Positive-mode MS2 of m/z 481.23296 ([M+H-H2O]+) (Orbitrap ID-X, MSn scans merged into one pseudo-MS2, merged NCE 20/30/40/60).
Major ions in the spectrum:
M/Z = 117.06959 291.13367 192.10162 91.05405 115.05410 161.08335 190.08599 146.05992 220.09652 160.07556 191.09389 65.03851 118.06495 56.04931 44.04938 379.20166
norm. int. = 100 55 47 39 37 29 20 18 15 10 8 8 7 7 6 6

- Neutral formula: C27H34N2O7
- Substructures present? carboxylic acid; ester; amide; methoxy; secondary amine; benzene ring
- Structure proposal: CCOC(=O)C(CCc1ccccc1)NC(C)C(=O)N1Cc2cc(OC)c(OC)cc2CC1C(=O)O
- Any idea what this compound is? Moexipril
